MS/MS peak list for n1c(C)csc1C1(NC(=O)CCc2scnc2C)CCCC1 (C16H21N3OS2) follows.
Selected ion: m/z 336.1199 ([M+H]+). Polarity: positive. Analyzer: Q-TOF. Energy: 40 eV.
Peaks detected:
strong (>30%): 166.069
medium (5-30%): 100.022 112.022 138.037
weak (<5%): 164.053 168.065
